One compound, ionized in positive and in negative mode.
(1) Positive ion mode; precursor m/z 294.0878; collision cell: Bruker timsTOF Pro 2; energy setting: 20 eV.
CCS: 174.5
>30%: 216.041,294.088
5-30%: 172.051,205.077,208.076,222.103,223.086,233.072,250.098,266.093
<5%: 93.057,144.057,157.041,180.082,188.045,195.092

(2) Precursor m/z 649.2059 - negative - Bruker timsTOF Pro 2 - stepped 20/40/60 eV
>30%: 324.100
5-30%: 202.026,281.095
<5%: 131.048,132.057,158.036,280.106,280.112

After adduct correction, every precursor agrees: 325.1067 from 294.0878 as [M+H-CH3OH]+; 325.1066 from 649.2059 as [2M-H]-.
Identify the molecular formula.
C17H15N3O4
Major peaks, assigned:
from the [2M-H]- precursor, 324.100 C17H14N3O4-, 202.026 C9H4N3O3-, 158.036 C8H4N3O-
Substance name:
2-methoxy-N-[3-(5-oxo-4,5-dihydro-1,2,4-oxadiazol-3-yl)phenyl]-2-phenylacetamide
Report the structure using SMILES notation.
COC(C(=O)Nc1cccc(-c2noc(=O)[nH]2)c1)c1ccccc1
